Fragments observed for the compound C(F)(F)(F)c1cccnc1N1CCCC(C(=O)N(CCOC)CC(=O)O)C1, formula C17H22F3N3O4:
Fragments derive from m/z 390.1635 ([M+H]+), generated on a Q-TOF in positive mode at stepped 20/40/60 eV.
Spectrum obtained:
67.054	3
94.065	7
128.031	17
134.082	4
144.026	17
146.022	3
155.042	5
164.032	13
175.048	19
181.058	9
187.048	3
189.067	12
201.064	20
229.095	54
237.084	21
239.080	6
257.090	100
275.100	5
390.165	75
